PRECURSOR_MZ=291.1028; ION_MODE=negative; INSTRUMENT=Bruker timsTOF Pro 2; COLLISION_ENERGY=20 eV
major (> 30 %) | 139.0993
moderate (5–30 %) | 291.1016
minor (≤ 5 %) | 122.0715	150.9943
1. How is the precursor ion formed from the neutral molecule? [M-H]-
2. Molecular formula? C14H17ClN4O
3. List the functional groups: amide; benzene ring; aryl chloride
4. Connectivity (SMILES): CCC(NC(=O)Cc1cccc(Cl)c1)c1nc(C)n[nH]1
